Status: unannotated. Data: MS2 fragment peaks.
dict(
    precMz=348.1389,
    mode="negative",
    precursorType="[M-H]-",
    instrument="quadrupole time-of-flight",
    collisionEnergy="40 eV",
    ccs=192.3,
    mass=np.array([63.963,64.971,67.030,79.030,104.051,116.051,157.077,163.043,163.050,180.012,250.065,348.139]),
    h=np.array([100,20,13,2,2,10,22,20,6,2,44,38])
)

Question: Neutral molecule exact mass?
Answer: 349.1460
Question: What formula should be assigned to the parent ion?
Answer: C17H22N3O3S-
Question: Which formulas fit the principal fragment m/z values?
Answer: 250.065 C11H12N3O2S-; 163.043 C6H11O3S-; 157.077 C10H9N2-; 116.051 C8H6N-; 67.030 C3H3N2-; 64.971 HO2S-; 63.963 O2S-
Question: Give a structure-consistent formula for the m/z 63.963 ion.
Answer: O2S-
Question: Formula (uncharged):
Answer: C17H23N3O3S
Question: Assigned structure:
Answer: O=S(=O)(CC1CCOCC1)NCc1ccc(Cn2cccn2)cc1
